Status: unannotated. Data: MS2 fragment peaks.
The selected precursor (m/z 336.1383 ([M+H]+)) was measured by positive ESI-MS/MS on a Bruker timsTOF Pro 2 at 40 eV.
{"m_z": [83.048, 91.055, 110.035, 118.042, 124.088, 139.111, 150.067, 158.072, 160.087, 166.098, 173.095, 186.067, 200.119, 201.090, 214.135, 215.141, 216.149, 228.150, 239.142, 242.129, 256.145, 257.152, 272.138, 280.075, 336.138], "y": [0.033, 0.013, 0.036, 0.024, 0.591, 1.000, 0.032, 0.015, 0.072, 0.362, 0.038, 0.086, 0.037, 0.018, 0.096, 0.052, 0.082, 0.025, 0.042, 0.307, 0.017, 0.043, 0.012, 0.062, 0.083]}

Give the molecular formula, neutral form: C16H21N3O3S. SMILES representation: CC(C)(C)c1cc(NC(=O)CS(C)(=O)=O)n(-c2ccccc2)n1.
